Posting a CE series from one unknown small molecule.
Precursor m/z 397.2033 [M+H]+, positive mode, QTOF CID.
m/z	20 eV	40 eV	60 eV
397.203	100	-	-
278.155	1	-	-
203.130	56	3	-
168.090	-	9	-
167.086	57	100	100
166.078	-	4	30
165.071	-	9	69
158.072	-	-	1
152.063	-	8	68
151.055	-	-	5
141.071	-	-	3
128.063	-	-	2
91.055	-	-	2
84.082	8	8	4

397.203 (C25H25N4O+) is most intense at low collision energy but is overtaken by 167.086 (C13H11+) at high collision energy.
1. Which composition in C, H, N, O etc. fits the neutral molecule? C25H24N4O
2. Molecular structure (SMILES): N#Cc1ccc(NC2CCN(C(=O)C(c3ccccc3)c3ccccc3)CC2)nc1
